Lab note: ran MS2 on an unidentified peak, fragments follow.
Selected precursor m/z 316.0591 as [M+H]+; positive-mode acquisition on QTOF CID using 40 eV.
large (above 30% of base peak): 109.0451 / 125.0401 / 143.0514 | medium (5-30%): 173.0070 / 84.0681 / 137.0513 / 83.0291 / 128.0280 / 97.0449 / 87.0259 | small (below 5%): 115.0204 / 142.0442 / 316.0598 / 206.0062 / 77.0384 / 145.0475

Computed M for [M+H]+: 316.0591 - 1.0073 = 315.0518
Of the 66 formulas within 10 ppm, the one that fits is C12H14FN3O2S2 (+2.1 ppm, RDBE 7).
Given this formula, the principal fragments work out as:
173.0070 C7H6FO2S+, loss of C5H9N3S
128.0280 C4H6N3S+, loss of C8H9FO2S
109.0451 C7H6F+, loss of C5H9N3O2S2; fluorobenzyl
97.0449 C6H6F+, loss of C6H9N3O2S2
With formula C12H14FN3O2S2, the structure that explains the spectrum is Cc1ccc(S(=O)(=O)Nc2nnc(C(C)C)s2)c(F)c1.
